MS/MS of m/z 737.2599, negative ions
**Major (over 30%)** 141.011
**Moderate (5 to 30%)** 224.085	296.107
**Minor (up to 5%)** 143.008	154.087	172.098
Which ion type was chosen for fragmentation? [2M-H]-
Exact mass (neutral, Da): 369.1343
Which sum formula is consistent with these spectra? C18H24ClNO5
Give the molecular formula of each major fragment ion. 296.107 C15H19ClNO3-; 224.085 C12H15ClNO-; 141.011 C7H6ClO-
Candidate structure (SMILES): C1CC(N(CCC(=O)O)C(=O)C(C)Oc2ccc(Cl)cc2C)CCO1
Instrument: Bruker timsTOF Pro 2
CE: 60 eV
Collision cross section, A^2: 270.4
